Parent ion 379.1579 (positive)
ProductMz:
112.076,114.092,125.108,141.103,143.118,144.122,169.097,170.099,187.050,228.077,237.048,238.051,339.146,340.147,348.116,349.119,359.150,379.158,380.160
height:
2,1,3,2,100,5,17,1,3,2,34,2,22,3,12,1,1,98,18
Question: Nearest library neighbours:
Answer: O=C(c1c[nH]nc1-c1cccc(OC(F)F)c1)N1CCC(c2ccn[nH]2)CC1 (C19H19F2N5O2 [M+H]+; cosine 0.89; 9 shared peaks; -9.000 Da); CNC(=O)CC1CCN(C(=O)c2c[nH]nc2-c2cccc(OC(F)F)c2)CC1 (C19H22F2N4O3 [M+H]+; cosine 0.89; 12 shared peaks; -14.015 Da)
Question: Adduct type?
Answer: [M+H]+
Question: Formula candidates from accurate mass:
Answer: C18H20F2N4O3 (+0.7 ppm), C11H20F2N10OS (-1.1 ppm), C13H18N10O4 (-1.7 ppm), C11H23FN10S2 (-7.0 ppm), C12H27FN2O8S (+9.0 ppm); 106 CHNOPSFCl formulas within 10 ppm
Question: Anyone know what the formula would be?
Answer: C18H20F2N4O3
Question: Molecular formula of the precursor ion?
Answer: C18H21F2N4O3+
Question: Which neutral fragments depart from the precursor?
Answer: CH5N (methylamine) to 348.116
Question: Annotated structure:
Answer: CNC(=O)C1CCCN(C(=O)c2c[nH]nc2-c2cccc(OC(F)F)c2)C1
Question: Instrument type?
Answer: Bruker timsTOF Pro 2
Question: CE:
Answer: 20 eV
Question: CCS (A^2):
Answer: 183.0
